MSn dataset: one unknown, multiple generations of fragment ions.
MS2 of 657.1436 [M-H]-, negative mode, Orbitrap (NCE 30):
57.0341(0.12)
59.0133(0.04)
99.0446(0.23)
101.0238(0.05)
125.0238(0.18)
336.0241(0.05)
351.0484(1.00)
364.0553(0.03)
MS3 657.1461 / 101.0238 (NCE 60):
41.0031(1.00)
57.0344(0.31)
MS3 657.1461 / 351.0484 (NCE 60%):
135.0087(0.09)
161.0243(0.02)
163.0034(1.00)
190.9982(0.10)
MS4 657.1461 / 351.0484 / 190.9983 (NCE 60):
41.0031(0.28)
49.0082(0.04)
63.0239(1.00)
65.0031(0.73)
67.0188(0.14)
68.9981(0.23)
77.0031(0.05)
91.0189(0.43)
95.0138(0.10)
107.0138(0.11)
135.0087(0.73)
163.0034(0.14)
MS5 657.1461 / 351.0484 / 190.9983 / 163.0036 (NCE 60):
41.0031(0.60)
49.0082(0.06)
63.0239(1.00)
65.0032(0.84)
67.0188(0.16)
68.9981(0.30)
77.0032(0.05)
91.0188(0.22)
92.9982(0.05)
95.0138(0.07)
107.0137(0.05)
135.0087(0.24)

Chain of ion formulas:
C31H29O16-, minus C27H24O13 gives C4H5O3-
C31H29O16-, minus C12H18O9 gives C19H11O7-
Formula	C31H30O16
Class	Phenylpropanoids and polyketides > Coumarins and derivatives > Coumarin glycosides
Np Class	Shikimates and Phenylpropanoids / Coumarins / Simple coumarins
Smiles	COc1cc2cc(Oc3ccc4ccc(=O)oc4c3)c(=O)oc2cc1OC1OC(COC(=O)CC(C)(O)CC(=O)O)C(O)C(O)C1O
Name	HY-N8128
Main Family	Thymelaeaceae
